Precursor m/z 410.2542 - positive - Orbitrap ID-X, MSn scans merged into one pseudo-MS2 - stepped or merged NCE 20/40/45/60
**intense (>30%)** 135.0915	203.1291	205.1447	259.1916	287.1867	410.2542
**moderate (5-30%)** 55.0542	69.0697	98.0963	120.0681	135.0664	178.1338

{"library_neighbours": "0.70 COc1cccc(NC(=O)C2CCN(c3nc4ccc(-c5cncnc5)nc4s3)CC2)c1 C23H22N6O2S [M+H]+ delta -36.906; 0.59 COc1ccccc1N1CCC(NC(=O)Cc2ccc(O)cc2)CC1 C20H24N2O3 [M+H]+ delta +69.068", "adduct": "[M+H]+", "formula": "C23H31N5O2", "fragments": "287.1867 C16H23N4O+; 259.1916 C15H23N4+; 205.1447 C11H17N4+; 203.1291 C11H15N4+; 55.0542 C4H7+", "name": "1-[2-(AZEPAN-1-YL)PYRIMIDIN-5-YL]-N-(2-METHOXYPHENYL)PIPERIDINE-4-CARBOXAMIDE", "smiles": "COc1ccccc1NC(=O)C1CCN(c2cnc(N3CCCCCC3)nc2)CC1"}
